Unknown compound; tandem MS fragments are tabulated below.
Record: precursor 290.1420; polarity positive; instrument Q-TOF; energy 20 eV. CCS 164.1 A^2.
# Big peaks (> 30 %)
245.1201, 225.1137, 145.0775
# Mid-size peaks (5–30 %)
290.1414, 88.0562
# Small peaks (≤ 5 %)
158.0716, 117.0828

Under [M+H]+, neutral M equals 290.1420 - 1.0073 = 289.1347 Da.
formula_candidates=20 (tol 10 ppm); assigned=C14H16FN5O; error=+2.9 ppm; rdbe=9
Sub-formulas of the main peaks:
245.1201 C13H14FN4+, loss of formamide (or NH3 + CO) (CH3NO)
225.1137 C13H13N4+, loss of CH4FNO
158.0716 C9H8N3+, loss of C5H9FN2O
145.0775 C6H10FN2O+, loss of C8H7N3
88.0562 C4H7FN+, loss of C10H10N4O
In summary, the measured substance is NC(=O)C1CC(F)CN1Cc1ncnn1-c1ccccc1, of composition C14H16FN5O.
